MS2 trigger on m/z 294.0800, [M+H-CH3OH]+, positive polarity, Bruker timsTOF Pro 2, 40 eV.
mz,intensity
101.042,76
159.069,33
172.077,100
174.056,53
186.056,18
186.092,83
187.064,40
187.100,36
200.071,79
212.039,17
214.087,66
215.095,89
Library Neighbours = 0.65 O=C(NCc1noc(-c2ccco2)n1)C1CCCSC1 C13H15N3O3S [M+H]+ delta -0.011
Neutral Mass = 325.0984
Formula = C15H19NO5S
Fragments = 215.095 C13H13NO2+, 214.087 C13H12NO2+, 200.071 C12H10NO2+, 186.092 C12H12NO+, 172.077 C11H10NO+
Groups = amide; sulfone; methoxy; benzene ring
Smiles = C(OC)(C(=O)N1CCOc2ccc(S(C)(=O)=O)cc21)C1CC1
